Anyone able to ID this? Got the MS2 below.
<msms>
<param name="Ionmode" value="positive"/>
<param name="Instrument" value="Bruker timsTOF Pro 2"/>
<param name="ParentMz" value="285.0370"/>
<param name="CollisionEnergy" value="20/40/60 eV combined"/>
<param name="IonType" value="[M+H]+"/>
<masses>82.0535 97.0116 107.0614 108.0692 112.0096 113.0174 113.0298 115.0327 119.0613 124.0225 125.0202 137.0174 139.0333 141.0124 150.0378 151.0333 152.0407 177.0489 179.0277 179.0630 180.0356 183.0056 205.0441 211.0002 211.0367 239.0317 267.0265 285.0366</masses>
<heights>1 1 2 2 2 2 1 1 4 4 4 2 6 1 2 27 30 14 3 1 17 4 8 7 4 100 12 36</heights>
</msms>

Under [M+H]+, neutral M equals 285.0370 - 1.0073 = 284.0297 Da.
Q: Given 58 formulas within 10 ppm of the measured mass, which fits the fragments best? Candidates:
C6H7F3N6O2S -2.1 ppm, 97%
C11H12N2O3S2 +2.8 ppm, 100%
C7H8F3N4O3P +3.9 ppm, 98%
C7H11F2N4O2PS -3.9 ppm, 97%
Selected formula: C11H12N2O3S2 (error +2.8 ppm, RDBE 7).
Fragment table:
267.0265 C11H11N2O2S2+, loss of water (H2O)
239.0317 C10H11N2OS2+, loss of formic acid (or H2O + CO) (CH2O2)
211.0002 C8H7N2OS2+, loss of C3H6O2
180.0356 C8H8N2OS+, loss of C3H5O2S
152.0407 C7H8N2S+, loss of C4H5O3S
151.0333 C7H7N2S+, loss of C4H6O3S
139.0333 C6H7N2S+, loss of C5H6O3S
Structure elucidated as Cc1csc2nc(CSC(C)C(=O)O)cc(=O)n12; its formula is C11H12N2O3S2.
